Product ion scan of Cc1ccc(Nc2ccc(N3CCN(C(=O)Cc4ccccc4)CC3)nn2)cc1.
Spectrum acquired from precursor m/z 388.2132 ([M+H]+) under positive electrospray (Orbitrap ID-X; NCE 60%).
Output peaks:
270.1714 56 C15H20N5+
253.1447 9 C15H17N4+
227.1290 100 C13H15N4+
225.1132 3 C13H13N4+
213.1136 3 C12H13N4+
201.1132 15 C11H13N4+
186.1023 13 C11H12N3+
184.0865 5 C11H10N3+
169.0758 10 C11H9N2+
162.0912 3 C10H12NO+
136.0866 7 C7H10N3+
108.0804 2 C7H10N+
91.0538 44 C7H7+
83.0600 5 C4H7N2+
70.0648 11 C4H8N+
44.0493 2 C2H6N+
